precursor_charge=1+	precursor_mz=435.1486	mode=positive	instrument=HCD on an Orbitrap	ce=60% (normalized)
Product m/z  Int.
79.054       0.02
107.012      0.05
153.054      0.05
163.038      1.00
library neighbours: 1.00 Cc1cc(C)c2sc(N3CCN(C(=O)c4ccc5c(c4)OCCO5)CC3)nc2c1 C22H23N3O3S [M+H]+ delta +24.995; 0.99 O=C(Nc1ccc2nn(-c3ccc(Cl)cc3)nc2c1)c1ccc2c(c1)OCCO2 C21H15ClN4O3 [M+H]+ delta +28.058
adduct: [M+H]+
formula: C23H22N4O3S
smiles: Cc1cc(C)c2nc(N(CCn3cccn3)C(=O)c3ccc4c(c3)OCCO4)sc2c1
